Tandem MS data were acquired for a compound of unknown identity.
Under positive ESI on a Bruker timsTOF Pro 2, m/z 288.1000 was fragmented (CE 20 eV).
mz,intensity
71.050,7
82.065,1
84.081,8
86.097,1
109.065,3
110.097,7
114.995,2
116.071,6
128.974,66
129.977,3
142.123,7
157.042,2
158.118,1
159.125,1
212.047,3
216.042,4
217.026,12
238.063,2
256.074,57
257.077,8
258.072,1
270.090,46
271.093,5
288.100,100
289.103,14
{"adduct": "[M+H]+", "formula": "C13H18ClNO4", "smiles": "COCC1CN(C(=O)c2ccoc2Cl)CC(C)(C)O1"}
